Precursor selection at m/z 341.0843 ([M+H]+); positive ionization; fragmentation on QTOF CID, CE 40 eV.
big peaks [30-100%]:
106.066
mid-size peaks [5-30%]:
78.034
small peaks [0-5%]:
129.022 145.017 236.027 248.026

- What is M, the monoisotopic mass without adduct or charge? 340.0761
- Which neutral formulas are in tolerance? C14H17ClN4O2S (+2.8 ppm), C16H17FO5S (-3.1 ppm), C12H13FN6O3S (+4.8 ppm); 106 CHNOPSFCl formulas within 10 ppm
- Identify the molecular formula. C14H17ClN4O2S
- Annotate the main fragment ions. 236.027 C7H11ClN3O2S+; 106.066 C7H8N+; 78.034 C5H4N+
- Best-matching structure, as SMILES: CCNc1ncc(S(=O)(=O)NCCc2ccccn2)cc1Cl
- Proposed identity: 5-chloro-6-(ethylamino)-N-[2-(pyridin-2-yl)ethyl]pyridine-3-sulfonamide
